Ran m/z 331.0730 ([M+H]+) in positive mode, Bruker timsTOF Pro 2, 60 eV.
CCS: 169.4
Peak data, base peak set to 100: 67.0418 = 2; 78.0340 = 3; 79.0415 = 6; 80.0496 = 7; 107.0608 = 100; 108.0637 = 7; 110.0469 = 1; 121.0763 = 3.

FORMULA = C14H13F3N2O2S
GROUPS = aniline nitrogen; sulfonamide; benzene ring; pyridine; trifluoromethyl
SMILES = CCN(c1cccnc1)S(=O)(=O)c1cccc(C(F)(F)F)c1
